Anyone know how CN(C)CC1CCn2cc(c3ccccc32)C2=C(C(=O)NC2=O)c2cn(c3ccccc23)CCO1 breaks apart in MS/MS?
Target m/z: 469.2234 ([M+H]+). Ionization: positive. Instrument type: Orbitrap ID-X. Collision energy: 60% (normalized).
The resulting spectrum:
MAJOR, > 30 %: 58.0649. MODERATE, 5–30 %: 82.0648, 84.0805, 98.0961. MINOR, ≤ 5 %: 42.0337, 118.0649, 283.1236, 289.0978.
